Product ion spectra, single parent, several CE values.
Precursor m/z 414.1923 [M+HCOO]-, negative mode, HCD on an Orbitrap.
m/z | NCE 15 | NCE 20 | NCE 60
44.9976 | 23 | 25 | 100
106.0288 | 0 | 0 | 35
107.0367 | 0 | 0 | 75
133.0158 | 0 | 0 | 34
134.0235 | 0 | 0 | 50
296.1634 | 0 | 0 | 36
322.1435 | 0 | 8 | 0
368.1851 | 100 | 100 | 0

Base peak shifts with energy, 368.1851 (C22H26NO4-) first, then 44.9976 (CHO2-) at the top of the ramp.
formula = C22H27NO4
smiles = CCOC(=O)c1cc(NC(=O)C(C)c2ccc(CC(C)C)cc2)ccc1O
name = ethyl 2-hydroxy-5-{[2-(4-isobutylphenyl)propanoyl]amino}benzoate
